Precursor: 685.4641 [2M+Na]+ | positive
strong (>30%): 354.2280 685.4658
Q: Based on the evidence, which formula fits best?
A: C18H29N5O
Q: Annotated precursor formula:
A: C36H58N10NaO2+
Q: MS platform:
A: Bruker timsTOF Pro 2
Q: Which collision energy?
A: 20 eV
Q: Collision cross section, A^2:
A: 286.0
